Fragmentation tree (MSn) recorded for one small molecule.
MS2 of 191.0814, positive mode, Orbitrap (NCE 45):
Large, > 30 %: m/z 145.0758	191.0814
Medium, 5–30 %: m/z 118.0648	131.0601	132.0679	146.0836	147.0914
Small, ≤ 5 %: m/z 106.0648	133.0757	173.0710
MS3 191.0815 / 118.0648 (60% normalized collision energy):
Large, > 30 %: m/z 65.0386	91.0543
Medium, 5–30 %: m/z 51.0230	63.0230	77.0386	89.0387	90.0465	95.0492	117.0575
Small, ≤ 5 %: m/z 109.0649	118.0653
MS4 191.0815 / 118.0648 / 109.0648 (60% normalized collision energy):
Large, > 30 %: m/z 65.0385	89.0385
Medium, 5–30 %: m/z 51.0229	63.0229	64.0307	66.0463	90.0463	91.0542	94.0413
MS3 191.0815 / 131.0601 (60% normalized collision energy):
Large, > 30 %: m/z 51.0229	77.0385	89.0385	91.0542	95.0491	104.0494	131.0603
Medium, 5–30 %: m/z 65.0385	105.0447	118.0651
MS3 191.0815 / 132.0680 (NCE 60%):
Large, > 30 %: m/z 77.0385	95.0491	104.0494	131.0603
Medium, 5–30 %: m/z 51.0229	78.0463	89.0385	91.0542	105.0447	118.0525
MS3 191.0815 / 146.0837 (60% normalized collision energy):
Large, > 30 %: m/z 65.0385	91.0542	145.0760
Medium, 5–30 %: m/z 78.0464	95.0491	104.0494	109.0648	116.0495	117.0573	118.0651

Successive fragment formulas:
C10H11N2O2+, minus C2H4O2 gives C8H7N2+
C10H11N2O2+, minus C2H3O2 gives C8H8N2+
C10H11N2O2+, minus CHO2 gives C9H10N2+
adduct: [M+H]+
formula: C10H10N2O2
smiles: Cc1ccc2c(c1)ncn2CC(=O)O
